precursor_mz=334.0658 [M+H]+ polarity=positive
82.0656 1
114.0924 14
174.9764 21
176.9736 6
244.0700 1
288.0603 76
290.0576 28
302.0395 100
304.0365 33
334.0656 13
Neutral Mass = 333.0579
Formula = C14H14ClF2NO4
Fragments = 302.0395 C13H11ClF2NO3+; 288.0603 C13H13ClF2NO2+; 174.9764 C7H2ClF2O+
Smiles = COCC1(C(=O)O)CCCN1C(=O)c1ccc(F)c(Cl)c1F
Instrument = Bruker timsTOF Pro 2
Collision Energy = 20 eV
Ccs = 165.9
